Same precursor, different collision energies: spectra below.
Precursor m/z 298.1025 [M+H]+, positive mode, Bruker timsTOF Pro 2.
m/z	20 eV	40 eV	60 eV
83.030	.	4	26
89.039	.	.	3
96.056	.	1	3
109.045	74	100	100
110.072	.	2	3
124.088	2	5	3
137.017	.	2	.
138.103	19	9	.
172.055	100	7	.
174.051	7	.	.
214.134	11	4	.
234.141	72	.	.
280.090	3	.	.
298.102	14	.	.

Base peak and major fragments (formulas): 109.045 C7H6F+. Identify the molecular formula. C13H16FN3O2S. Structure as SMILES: CCc1[nH]nc(NS(=O)(=O)Cc2ccc(F)cc2)c1C.
